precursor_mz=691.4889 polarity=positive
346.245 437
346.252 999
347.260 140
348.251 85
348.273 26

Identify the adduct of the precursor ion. [2M+H]+
So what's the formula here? C20H31N3O2
State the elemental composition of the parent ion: C40H63N6O4+
Instrument: Bruker timsTOF Pro 2
CE: 20 eV
Collision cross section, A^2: 279.4
